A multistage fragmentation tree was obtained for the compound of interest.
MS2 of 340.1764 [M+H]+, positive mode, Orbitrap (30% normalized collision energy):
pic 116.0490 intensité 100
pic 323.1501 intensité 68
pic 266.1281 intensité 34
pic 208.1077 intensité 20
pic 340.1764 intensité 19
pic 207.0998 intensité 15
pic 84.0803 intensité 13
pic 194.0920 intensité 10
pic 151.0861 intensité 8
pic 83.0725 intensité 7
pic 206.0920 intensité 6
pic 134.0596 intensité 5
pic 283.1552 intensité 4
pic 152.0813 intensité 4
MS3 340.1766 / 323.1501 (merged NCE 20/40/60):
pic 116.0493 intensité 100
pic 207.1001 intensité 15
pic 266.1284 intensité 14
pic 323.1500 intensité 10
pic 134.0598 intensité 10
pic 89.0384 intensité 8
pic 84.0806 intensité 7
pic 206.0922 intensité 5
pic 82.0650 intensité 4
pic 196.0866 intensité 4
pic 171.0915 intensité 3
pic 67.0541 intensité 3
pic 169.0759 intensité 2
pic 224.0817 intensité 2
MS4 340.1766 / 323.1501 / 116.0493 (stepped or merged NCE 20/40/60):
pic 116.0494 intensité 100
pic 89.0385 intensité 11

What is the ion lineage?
C18H22N5O2+, minus H3N gives C18H19N4O2+, minus C10H13N3O2 gives C8H6N+
Q: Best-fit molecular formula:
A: C18H21N5O2
Q: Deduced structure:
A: Cn1c(=O)cc(N2CCCC(N)C2)n(Cc2ccccc2C#N)c1=O
Q: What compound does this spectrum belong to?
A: Alogliptin
